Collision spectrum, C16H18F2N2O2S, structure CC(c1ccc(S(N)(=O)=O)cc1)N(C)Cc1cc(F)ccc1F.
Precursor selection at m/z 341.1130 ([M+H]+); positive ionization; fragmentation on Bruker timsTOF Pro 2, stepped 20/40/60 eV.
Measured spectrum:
strong (>30%): 184.043 [C8H10NO2S+] 127.036 [C7H5F2+] 158.078 [C8H10F2N+] 120.082
medium (5-30%): 103.055 121.066 341.114 [C16H19F2N2O2S+] 104.063
Ion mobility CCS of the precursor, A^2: 179.9
